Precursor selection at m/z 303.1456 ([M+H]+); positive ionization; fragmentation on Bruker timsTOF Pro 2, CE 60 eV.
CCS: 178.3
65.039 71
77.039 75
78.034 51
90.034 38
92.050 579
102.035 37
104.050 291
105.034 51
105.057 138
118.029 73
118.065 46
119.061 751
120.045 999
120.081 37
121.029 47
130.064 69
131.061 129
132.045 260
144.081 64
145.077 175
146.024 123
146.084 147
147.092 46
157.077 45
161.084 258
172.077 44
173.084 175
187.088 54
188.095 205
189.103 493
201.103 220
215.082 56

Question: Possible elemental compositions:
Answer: C15H18N4O3 (+1.4 ppm), C15H26O2S2 (+3.0 ppm), C7H23ClN8OS (-6.9 ppm); 33 CHNOPSFCl formulas within 10 ppm
Question: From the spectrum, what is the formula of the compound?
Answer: C15H18N4O3
Question: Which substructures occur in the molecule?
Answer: amide; urea; benzene ring
Question: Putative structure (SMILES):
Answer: CNC(=O)NCC(=O)Nc1ccc(-c2nc(C)c(C)o2)cc1
